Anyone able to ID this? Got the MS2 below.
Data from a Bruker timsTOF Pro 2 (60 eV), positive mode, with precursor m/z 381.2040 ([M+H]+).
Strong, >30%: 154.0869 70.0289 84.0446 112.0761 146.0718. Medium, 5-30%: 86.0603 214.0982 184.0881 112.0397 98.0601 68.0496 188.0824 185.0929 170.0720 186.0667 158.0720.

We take [M+H]+, so the intact neutral weighs 381.2040 - 1.0073 = 380.1967 Da.
Even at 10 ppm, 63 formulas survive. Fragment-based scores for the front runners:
C17H25FN6O3 -1.3 ppm, 100%
C20H24N6O2 +1.7 ppm, 100%
C15H25ClN10 +4.0 ppm, 100%
C19H28N2O6 +5.2 ppm, 100%
While C20H24N6O2 and C15H25ClN10 explain an equal share of the peaks, the assignment goes to C20H24N6O2 (+1.7 ppm, RDBE 12).
The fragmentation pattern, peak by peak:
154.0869 C8H12NO2+, loss of C12H13N5
146.0718 C8H8N3+, loss of C12H17N3O2
112.0761 C6H10NO+, loss of C14H15N5O
84.0446 C4H6NO+, loss of C16H19N5O
70.0289 C3H4NO+, loss of C17H21N5O
For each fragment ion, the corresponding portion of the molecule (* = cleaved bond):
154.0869 *CCCC(=O)N1CCOCC1*
146.0718 *c1ncnn1-c1ccccc1
84.0446 *C1COCCN1*
The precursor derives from 4-(2-methyl-1H-imidazol-1-yl)-1-[3-(1-phenyl-1H-1,2,4-triazol-5-yl)morpholin-4-yl]butan-1-one (C20H24N6O2), SMILES Cc1nccn1CCCC(=O)N1CCOCC1c1ncnn1-c1ccccc1.
